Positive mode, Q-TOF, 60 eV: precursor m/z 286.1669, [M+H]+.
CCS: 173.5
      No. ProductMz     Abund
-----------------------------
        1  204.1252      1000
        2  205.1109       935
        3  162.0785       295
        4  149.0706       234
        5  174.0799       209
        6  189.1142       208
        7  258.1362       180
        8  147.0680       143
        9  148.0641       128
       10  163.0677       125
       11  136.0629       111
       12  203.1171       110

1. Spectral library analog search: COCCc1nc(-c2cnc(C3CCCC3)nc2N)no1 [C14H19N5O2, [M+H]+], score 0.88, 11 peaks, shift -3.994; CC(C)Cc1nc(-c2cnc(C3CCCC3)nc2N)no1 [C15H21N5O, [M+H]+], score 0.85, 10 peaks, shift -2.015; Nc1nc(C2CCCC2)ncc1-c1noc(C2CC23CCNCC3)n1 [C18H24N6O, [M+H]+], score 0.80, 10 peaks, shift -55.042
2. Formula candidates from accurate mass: C7H21ClFN9 (+1.3 ppm), C12H20FN5O2 (-1.7 ppm), C15H19N5O (+2.3 ppm), C10H25FN3O3P (-7.5 ppm); 14 CHNOPSFCl formulas within 10 ppm
3. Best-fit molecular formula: C15H19N5O
4. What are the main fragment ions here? 258.1362 C13H16N5O+; 204.1252 C10H14N5+; 189.1142 C10H13N4+; 174.0799 C8H8N5+; 162.0785 C7H8N5+; 148.0641 C6H6N5+; 136.0629 C5H6N5+
5. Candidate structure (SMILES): C1CCC1c1nc(-c2cnc(C3CCCC3)nc2N)no1
